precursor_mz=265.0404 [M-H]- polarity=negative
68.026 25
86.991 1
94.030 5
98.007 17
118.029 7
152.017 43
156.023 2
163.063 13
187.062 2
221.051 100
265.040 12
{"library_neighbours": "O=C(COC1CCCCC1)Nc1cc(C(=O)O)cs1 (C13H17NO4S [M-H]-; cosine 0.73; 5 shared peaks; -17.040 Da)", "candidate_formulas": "C10H7F5N2O (-0.7 ppm), C10H10N4O3S (+1.2 ppm), C10H8ClFN6 (-2.3 ppm), C10H10F4N2S (-9.0 ppm); 40 CHNOPSFCl formulas within 10 ppm", "formula": "C10H10N4O3S", "smiles": "O=C(CCn1cncn1)Nc1cc(C(=O)O)cs1", "name": "5-[3-(1H-1,2,4-triazol-1-yl)propanamido]thiophene-3-carboxylic acid", "instrument": "Bruker timsTOF Pro 2", "collision_energy": "20 eV", "ccs": "156.9"}
